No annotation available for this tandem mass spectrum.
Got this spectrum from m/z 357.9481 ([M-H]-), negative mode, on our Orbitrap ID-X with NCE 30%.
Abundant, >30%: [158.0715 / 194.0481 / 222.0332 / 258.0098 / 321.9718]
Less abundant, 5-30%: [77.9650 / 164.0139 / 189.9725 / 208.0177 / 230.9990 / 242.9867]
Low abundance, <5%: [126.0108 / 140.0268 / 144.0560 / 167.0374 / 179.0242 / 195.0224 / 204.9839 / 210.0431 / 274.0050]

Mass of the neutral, [M-H]- basis: 357.9481 + 1.0073 = 358.9554 Da
Exam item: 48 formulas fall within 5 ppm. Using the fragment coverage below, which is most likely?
C7H13Cl2FNO6PS -2.4 ppm, 67%
C8H11ClN3O5PS2 -3.5 ppm, 83%
C9H11Cl2N3O4S2 -4.0 ppm, 99%
m/z 222.0332 cannot arise from C8H11ClN3O5PS2, but from C9H11Cl2N3O4S2 it is readily C9H8N3O2S-.
Top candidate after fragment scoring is C9H11Cl2N3O4S2 at -4.0 ppm with RDBE 5.
Can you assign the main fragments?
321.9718 C9H9ClN3O4S2-, loss of hydrogen chloride (ClH)
258.0098 C9H9ClN3O2S-, loss of ClHO2S
242.9867 C8H6ClN3O2S-, loss of CH4ClO2S
230.9990 C8H8ClN2O2S-, loss of CH2ClNO2S
222.0332 C9H8N3O2S-, loss of Cl2H2O2S
208.0177 C8H6N3O2S-, loss of CH4Cl2O2S
189.9725 C6H5ClNO2S-, loss of C3H5ClN2O2S
77.9650 NO2S-, loss of C9H10Cl2N2O2S
Annotated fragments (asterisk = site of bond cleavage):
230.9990 *c1cc2c(cc1Cl)NC(*)N(C)S2(=O)=O
189.9725 *c1cc(Cl)c(S(N)(=O)=O)cc1*
77.9650 *S(N)(=O)=O
Answer: methyclothiazide; C9H11Cl2N3O4S2; CN1C(CCl)Nc2cc(Cl)c(S(N)(=O)=O)cc2S1(=O)=O
